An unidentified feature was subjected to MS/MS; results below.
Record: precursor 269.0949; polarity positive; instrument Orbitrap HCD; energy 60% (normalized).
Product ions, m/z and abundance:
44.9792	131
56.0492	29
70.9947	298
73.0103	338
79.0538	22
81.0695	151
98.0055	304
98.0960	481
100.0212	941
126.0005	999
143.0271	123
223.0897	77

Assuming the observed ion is [M+H]+, M is 269.0949 - 1.0073 = 268.0876 Da.
With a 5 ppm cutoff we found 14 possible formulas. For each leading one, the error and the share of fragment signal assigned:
C7H17ClN6OS +1.2 ppm, 72%
C10H18F2N2S2 -1.2 ppm, 69%
C12H16N2O3S -2.0 ppm, 100%
C9H14F2N2O5 +2.0 ppm, 18%
C12H19ClF2S +4.5 ppm, 24%
Under C12H16N2O3S, m/z 223.0897 reads as C11H15N2OS+; under C7H17ClN6OS it has no valid formula.
C12H16N2O3S is favoured by the fragmentation data (-2.0 ppm; RDBE 6).
Taking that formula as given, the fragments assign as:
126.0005 C5H4NOS+, loss of C7H13NO2
100.0212 C4H6NS+, loss of C8H11NO3
98.0960 C6H12N+, loss of C6H5NO3S
98.0055 C4H4NS+, loss of C8H13NO3
81.0695 C6H9+, loss of C6H8N2O3S
These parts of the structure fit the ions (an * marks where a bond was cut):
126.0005 *C(=O)c1scnc1C
100.0212 *c1scnc1C
98.0960 *NC1(*)CCCCC1
98.0055 *c1scnc1C
Spectrum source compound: Cc1ncsc1C(=O)NC1(C(=O)O)CCCCC1, C12H16N2O3S.
